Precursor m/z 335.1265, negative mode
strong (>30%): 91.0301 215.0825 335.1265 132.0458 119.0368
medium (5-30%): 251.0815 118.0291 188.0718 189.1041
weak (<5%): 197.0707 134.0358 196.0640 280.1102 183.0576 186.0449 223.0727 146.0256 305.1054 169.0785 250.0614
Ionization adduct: [M-H]-. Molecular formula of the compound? C17H16N6O2. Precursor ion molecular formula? C17H15N6O2-. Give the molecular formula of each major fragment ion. 215.0825 C12H11N2O2-, 197.0707 C12H9N2O-, 189.1041 C11H13N2O-, 188.0718 C11H10NO2-, 183.0576 C11H7N2O-, 132.0458 C8H6NO-, 119.0368 C5H3N4-. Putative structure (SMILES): Cc1ccc(C(=O)NC2CC2)cc1NC(=O)c1cnc2[nH]nnc2c1. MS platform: Bruker timsTOF Pro 2. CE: 40 eV. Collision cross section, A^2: 185.9.
